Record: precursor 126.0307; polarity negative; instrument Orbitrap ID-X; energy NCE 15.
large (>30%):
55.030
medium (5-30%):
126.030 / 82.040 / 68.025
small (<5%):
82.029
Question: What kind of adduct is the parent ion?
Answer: [M-H]-
Question: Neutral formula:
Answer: C4H5N3O2
Question: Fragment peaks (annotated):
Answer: 82.040 C3H4N3-, 68.025 C2H2N3-
Question: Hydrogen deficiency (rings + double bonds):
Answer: 4
Question: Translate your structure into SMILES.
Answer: O=C(O)Cn1cnnc1
